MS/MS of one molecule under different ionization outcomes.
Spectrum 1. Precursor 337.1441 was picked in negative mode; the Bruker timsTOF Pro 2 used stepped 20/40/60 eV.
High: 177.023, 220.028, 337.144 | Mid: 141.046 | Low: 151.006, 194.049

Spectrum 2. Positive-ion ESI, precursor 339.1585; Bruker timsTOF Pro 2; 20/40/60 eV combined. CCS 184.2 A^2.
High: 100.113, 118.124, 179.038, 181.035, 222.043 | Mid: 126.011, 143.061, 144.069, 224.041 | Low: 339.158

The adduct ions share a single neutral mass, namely 338.1514 from 337.1441 as [M-H]-; 338.1512 from 339.1585 as [M+H]+.
Formula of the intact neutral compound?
C16H23ClN4O2
Fragment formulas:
from the [M+H]+ precursor, 222.043 C10H9ClN3O+, 179.038 C9H8ClN2+, 144.069 C9H8N2+, 118.124 C6H16NO+, 100.113 C6H14N+
Suggested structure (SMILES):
CCN(CC(C)(C)O)C(=O)NC(C)c1nc2cc(Cl)ccc2[nH]1
